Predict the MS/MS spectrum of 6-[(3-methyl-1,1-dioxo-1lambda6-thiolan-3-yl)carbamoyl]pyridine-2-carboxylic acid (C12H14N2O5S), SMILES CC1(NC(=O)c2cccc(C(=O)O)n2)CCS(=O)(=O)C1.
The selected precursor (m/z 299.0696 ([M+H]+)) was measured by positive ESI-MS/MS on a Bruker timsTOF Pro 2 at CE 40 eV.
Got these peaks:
**W (below 5%)** 178.073 97.011 177.065 203.081
**M (5-30%)** 104.014 131.024 94.029 103.030 150.018
**S (above 30% of base peak)** 122.024 121.040 149.035
